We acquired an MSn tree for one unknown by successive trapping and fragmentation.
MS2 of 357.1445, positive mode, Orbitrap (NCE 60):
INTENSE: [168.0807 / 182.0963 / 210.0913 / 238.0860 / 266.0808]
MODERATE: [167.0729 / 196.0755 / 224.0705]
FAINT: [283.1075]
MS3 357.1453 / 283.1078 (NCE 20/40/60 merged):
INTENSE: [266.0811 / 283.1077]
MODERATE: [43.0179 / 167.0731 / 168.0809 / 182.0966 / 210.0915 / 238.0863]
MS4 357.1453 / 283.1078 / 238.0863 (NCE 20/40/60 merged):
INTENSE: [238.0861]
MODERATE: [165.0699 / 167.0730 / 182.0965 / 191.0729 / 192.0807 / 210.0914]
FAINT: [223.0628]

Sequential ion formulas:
C19H21N2O5+, minus C3H6O2 gives C16H15N2O3+, minus CH3NO gives C15H12NO2+
adduct: [M+H]+
formula: C19H20N2O5
smiles: CCOC(=O)C1=C(N)OC(C)=C(C(C)=O)C12C(=O)N(C)c1ccccc12
